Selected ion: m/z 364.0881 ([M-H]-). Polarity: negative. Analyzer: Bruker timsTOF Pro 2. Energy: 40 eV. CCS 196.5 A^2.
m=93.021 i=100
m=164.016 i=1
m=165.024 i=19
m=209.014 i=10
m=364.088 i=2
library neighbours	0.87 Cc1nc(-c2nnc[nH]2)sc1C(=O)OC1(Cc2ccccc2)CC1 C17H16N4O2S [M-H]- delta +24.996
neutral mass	365.0946
formula	C18H15N5O2S
smiles	Cc1nc(-c2nnc[nH]2)sc1C(=O)OC(C)c1cnc2ccccc2c1
